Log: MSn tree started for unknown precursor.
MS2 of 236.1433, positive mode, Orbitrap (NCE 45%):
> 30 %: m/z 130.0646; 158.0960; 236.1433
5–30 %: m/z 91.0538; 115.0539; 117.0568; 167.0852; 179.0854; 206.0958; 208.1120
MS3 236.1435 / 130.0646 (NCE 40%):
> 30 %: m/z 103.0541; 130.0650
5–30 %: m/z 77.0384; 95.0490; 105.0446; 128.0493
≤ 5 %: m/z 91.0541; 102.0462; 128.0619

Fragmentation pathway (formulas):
C17H18N+, minus C8H10 gives C9H8N+
Adduct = [M+H-H2O]+
Formula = C17H19NO
Smiles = OC(c1ccccc1)(c1ccccc1)C1CCCN1
